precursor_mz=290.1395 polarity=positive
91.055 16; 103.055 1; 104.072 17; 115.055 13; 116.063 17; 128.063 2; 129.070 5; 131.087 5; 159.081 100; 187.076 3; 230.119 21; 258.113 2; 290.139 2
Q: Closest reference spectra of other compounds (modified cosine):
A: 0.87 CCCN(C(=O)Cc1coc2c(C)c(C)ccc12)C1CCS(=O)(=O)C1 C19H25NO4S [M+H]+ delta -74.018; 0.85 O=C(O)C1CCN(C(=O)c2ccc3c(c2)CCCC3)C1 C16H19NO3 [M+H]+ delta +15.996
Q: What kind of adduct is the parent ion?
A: [M+H]+
Q: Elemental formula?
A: C16H19NO4
Q: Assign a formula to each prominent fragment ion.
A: 230.119 C14H16NO2+, 159.081 C11H11O+, 116.063 C9H8+, 115.055 C9H7+, 104.072 C4H10NO2+
Q: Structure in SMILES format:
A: COC(=O)C(C)NC(=O)Cc1coc2cc(C)c(C)cc12
Q: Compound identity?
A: methyl (2S)-2-[2-(5,6-dimethyl-1-benzofuran-3-yl)acetamido]propanoate
Q: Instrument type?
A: Bruker timsTOF Pro 2
Q: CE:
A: 20/40/60 eV combined
Q: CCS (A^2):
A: 168.0
